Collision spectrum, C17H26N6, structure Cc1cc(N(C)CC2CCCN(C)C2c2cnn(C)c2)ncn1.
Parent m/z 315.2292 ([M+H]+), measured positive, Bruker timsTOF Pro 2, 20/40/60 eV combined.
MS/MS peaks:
136.088 | 1.00 <C7H10N3+>; 192.150 | 0.69 <C11H18N3+>; 315.230 | 0.56 <C17H27N6+>; 95.061 | 0.39 <C5H7N2+>; 124.088 | 0.10 <C6H10N3+>; 135.092 | 0.08 <C8H11N2+>; 93.045 | 0.05 <C5H5N2+>; 178.134 | 0.03 <C10H16N3+>; 109.076 | 0.03 <C6H9N2+>; 149.108 | 0.03 <C9H13N2+>; 110.097 | 0.03 <C7H12N+>; 122.072 | 0.02 <C6H8N3+>; 161.107 | 0.02 <C10H13N2+>; 83.060 | 0.02 <C4H7N2+>; 68.050 | 0.02 <C4H6N+>
Ion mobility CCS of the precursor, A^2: 175.3
